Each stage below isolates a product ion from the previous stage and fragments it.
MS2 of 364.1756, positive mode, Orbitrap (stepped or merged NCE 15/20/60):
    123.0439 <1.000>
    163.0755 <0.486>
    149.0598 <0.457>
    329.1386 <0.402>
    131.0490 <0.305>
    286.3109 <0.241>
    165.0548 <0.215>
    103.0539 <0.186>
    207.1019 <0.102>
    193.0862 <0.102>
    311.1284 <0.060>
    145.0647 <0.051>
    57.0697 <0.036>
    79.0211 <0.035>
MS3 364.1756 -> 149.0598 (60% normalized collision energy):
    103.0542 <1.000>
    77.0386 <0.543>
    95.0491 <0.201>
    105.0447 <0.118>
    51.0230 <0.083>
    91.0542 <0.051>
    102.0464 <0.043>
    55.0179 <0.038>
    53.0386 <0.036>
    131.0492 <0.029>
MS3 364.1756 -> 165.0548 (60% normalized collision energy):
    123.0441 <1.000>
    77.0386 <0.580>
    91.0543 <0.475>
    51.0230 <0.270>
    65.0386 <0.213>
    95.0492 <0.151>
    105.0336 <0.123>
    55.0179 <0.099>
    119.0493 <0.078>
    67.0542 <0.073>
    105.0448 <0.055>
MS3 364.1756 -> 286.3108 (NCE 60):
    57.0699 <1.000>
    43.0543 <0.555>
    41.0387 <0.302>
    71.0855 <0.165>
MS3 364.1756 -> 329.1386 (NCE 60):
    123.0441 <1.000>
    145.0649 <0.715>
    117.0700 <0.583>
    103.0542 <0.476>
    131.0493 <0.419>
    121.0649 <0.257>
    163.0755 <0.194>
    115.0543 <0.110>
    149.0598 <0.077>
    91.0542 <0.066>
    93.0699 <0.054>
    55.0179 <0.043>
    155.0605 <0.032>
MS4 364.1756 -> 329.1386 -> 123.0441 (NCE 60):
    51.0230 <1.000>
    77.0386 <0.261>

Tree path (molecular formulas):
C19H26NO6+ -(C10H17NO4)-> C9H9O2+
C19H26NO6+ -(C10H17NO3)-> C9H9O3+
C19H26NO6+ -(H5NO)-> C19H21O5+ -(C12H14O3)-> C7H7O2+
{"adduct": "[M+NH4]+", "formula": "C19H22O6", "smiles": "O=C(CCc1ccc(O)c(O)c1)CCC(O)Cc1ccc(O)c(O)c1"}
